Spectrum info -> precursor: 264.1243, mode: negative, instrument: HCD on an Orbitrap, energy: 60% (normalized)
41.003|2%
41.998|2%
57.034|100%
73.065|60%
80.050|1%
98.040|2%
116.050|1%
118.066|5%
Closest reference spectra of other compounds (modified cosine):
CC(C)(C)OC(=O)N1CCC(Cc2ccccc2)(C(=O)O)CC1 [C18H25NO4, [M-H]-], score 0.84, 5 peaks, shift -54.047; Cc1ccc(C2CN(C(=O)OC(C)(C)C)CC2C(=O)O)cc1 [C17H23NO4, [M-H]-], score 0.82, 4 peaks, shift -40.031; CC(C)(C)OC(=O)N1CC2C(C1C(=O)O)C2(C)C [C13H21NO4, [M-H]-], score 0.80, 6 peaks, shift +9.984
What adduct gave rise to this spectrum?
[M-H]-
Candidate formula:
C14H19NO4
Major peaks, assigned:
118.066 C8H8N-, 73.065 C4H9O-, 57.034 C3H5O-
Can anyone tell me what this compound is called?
boc-d-n-me-phg-oh
Propose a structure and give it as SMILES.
CN(C(=O)OC(C)(C)C)C(C(=O)O)c1ccccc1
